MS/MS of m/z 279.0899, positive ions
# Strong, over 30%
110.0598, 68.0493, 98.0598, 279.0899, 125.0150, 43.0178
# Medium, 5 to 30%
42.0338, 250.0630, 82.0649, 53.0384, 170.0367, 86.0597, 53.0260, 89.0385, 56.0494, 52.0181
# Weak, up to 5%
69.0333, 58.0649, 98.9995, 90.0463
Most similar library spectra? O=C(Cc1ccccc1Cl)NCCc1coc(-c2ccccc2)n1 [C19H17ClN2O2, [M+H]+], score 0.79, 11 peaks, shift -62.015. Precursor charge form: [M+H]+. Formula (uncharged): C14H15ClN2O2. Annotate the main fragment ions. 125.0150 C7H6Cl+; 110.0598 C6H8NO+; 98.0598 C5H8NO+; 68.0493 C4H6N+; 43.0178 C2H3O+. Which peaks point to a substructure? 125.0150 = chlorobenzyl. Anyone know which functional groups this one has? amide, benzene ring, aryl chloride. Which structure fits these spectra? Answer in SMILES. Cc1noc(C)c1CNC(=O)Cc1cccc(Cl)c1. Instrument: Orbitrap ID-X, MSn scans merged into one pseudo-MS2. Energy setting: merged NCE 20/30/40/60.
